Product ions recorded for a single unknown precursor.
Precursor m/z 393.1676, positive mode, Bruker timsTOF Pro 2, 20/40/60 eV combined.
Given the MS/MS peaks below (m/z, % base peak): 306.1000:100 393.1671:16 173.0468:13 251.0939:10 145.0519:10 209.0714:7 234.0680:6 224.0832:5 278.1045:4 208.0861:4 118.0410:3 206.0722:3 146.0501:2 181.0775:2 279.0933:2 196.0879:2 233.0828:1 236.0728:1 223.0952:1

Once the [M+H]+ adduct is accounted for, M = 393.1676 - 1.0073 = 392.1603 Da.
We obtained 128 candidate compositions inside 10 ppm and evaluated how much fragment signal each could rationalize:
C20H20N6O3 +1.6 ppm, 99%
C18H22F2N6S +2.2 ppm, 87%
C18H25N4O4P -2.6 ppm, 89%
C14H27F3N2O5S +2.7 ppm, 75%
C20H28N2O2S2 +2.8 ppm, 88%
The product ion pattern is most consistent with C20H20N6O3 (mass error +1.6 ppm, RDBE 14).
Breaking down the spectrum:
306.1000 C16H12N5O2+, loss of morpholine (C4H9NO)
234.0680 C14H8N3O+, loss of C6H13N3O2
209.0714 C13H9N2O+, loss of C7H12N4O2
173.0468 C8H5N4O+, loss of C12H16N2O2
145.0519 C7H5N4+, loss of C13H16N2O3
Annotated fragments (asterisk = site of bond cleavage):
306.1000 *C(=O)c1cc(NC(=O)c2ccnc(-n3cncn3)c2)ccc1C
209.0714 *c1cc(C(=O)Nc2ccc(C)c(*)c2)ccn1
173.0468 *C(=O)c1ccnc(-n2cncn2)c1
145.0519 *c1ccnc(-n2cncn2)c1
Thus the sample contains N-[4-methyl-3-(morpholine-4-carbonyl)phenyl]-2-(1H-1,2,4-triazol-1-yl)pyridine-4-carboxamide (C20H20N6O3), drawn as Cc1ccc(NC(=O)c2ccnc(-n3cncn3)c2)cc1C(=O)N1CCOCC1.
